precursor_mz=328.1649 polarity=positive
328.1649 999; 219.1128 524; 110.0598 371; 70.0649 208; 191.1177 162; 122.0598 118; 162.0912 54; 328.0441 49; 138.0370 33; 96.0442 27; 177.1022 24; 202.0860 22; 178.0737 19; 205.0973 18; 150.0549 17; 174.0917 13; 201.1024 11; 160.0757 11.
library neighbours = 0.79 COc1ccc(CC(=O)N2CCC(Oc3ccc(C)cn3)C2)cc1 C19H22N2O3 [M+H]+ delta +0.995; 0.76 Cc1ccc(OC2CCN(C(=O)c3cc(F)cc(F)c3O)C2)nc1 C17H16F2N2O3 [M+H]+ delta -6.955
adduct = [M+H]+
formula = C18H21N3O3
smiles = O(c1ccc(C)cn1)C1CCN(C(=O)c2noc3c2CCCC3)C1
instrument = Orbitrap ID-X
collision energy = NCE 20%
